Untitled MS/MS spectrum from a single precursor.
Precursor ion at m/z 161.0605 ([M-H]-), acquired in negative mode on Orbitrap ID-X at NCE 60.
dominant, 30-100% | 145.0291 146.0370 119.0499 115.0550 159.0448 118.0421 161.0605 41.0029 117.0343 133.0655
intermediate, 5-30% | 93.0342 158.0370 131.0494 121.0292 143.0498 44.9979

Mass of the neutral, [M-H]- basis: 161.0605 + 1.0073 = 162.0678 Da
Candidate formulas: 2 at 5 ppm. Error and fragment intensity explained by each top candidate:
C10H10O2 -1.9 ppm, 97%
C5H11ClN4 +3.4 ppm, 0%
The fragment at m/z 115.0550 argues against C5H11ClN4, since only C10H10O2 gives a fit, namely C9H7-.
Consensus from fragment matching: C10H10O2 (-1.9 ppm error, RDBE 6).
How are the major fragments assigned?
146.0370 C9H6O2-, loss of CH3
145.0291 C9H5O2-, loss of CH4
133.0655 C9H9O-, loss of carbon monoxide (CO)
119.0499 C8H7O-, loss of C2H2O
118.0421 C8H6O-, loss of C2H3O
117.0343 C8H5O-, loss of C2H4O
115.0550 C9H7-, loss of CH2O2
93.0342 C6H5O-, loss of C4H4O
41.0029 C2HO-, loss of C8H8O
Which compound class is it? Tetralins
Everything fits 5-Hydroxy-1-tetralone, C10H10O2, SMILES c12cccc(O)c1CCCC2=O.
